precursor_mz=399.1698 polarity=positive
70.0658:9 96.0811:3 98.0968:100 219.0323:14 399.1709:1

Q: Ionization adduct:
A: [M+H]+
Q: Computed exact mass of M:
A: 398.1622
Q: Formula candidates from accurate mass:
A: C20H23ClN6O (+0.8 ppm), C18H28ClN4O2P (-3.3 ppm), C18H33ClFO2PS (+3.5 ppm), C13H27F5N4S2 (+7.0 ppm), C18H30ClF2O3P (+9.1 ppm); 121 CHNOPSFCl formulas within 10 ppm
Q: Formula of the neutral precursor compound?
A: C20H23ClN6O
Q: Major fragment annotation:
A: 219.0323 C11H8ClN2O+, 98.0968 C6H12N+, 96.0811 C6H10N+, 70.0658 C4H8N+
Q: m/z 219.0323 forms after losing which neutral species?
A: C9H16N4
Q: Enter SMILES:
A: Cc1cn(-c2ccccc2Cl)nc1C(=O)Nc1cnn(C2CCN(C)CC2)c1
Q: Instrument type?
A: Bruker timsTOF Pro 2
Q: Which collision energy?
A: 40 eV
Q: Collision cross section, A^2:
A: 210.2
